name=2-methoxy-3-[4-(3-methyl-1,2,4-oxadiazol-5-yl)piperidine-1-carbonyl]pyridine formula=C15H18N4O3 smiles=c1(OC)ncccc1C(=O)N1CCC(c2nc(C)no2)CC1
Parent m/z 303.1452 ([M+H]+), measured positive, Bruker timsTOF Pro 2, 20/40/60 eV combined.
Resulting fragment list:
+++, over 30%: [136.0398 [C7H6NO2+]]
++, 5 to 30%: [78.0340 [C5H4N+], 80.0498 [C5H6N+], 303.1456 [C15H19N4O3+]]
+, up to 5%: [106.0290 [C6H4NO+], 108.0446 [C6H6NO+]]
Collision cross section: 171.6
